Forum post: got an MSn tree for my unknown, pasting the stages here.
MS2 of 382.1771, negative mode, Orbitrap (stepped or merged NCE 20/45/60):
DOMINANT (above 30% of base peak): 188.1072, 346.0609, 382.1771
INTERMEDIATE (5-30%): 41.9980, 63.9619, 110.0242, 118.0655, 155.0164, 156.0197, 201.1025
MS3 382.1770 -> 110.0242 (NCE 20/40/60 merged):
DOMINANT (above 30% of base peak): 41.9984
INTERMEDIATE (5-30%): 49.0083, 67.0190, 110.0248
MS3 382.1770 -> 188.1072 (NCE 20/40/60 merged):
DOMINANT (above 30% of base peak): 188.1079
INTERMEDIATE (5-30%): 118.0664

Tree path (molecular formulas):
C21H24N3O4- -(C16H20N2O2)-> C5H4NO2-
C21H24N3O4- -(C9H10N2O3)-> C12H14NO-
adduct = [M-H]-
formula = C21H25N3O4
smiles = c1ccc(C(=O)N2Cc3cc(NC(=O)CCC)ccc3CC2C(=O)N(C)C)o1
name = 7-BUTANAMIDO-2-(FURAN-2-CARBONYL)-N,N-DIMETHYL-1,2,3,4-TETRAHYDROISOQUINOLINE-3-CARBOXAMIDE
